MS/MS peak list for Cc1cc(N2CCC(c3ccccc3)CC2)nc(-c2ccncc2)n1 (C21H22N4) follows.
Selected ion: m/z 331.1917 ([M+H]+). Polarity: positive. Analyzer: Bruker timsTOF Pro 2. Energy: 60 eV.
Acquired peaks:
- DOMINANT (above 30% of base peak): 91.0551 [C7H7+] 105.0457 [C6H5N2+] 115.0549 [C9H7+] 117.0705 [C9H9+] 170.0721 [C10H8N3+] 172.0873 [C10H10N3+] 199.0985 [C11H11N4+]
- INTERMEDIATE (5-30%): 103.0550 [C8H7+] 129.0452 [C8H5N2+] 213.1142 [C12H13N4+] 331.1925 [C21H23N4+]
